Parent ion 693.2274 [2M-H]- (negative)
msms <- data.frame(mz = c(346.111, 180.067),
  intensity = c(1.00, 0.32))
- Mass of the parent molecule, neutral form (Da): 347.1169
- Suggest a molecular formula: C18H18FNO5
- 2D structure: COc1cc(OC)cc(C(=O)NC(CC(=O)O)c2ccc(F)cc2)c1
- Name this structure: 3-[(3,5-dimethoxyphenyl)formamido]-3-(4-fluorophenyl)propanoic acid
- Which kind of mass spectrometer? Bruker timsTOF Pro 2
- Which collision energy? stepped 20/40/60 eV
- CCS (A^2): 251.3
